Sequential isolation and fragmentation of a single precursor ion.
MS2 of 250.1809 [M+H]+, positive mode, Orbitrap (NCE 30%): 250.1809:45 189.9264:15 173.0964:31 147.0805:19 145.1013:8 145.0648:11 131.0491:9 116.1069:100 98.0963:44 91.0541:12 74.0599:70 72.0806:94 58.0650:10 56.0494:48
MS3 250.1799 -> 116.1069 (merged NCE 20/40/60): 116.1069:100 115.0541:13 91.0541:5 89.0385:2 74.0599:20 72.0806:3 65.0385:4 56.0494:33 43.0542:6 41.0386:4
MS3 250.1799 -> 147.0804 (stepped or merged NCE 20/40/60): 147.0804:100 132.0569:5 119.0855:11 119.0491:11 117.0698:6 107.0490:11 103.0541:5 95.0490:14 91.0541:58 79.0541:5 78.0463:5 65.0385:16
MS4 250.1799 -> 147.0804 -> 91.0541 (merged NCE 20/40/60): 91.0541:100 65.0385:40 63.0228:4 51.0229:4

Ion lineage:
C15H24NO2+ -(C9H10O)-> C6H14NO+
C15H24NO2+ -(C5H13NO)-> C10H11O+ -(C3H4O)-> C7H7+
Question: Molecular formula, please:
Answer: C15H23NO2
Question: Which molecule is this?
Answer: Alprenolol
Question: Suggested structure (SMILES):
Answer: C=CCc1ccccc1OCC(O)CNC(C)C
